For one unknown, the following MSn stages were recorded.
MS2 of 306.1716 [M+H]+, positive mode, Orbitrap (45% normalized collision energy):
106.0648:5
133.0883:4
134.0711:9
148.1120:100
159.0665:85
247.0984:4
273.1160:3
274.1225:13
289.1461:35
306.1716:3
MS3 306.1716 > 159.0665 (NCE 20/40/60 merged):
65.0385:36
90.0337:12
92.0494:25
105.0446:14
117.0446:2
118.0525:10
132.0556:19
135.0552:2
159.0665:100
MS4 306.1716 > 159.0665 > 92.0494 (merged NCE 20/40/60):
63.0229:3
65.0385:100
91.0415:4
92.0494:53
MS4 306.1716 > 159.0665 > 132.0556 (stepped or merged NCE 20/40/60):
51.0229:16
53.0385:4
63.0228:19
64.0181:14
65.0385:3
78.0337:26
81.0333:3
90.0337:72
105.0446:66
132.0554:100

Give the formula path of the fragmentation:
C18H20N5+ -(C10H13N)-> C8H7N4+ -(CHN)-> C7H6N3+
FORMULA	C18H19N5
SMILES	c1cc(C(C)C)ccc1C1N=C(N)Nc2nc3ccccc3n21
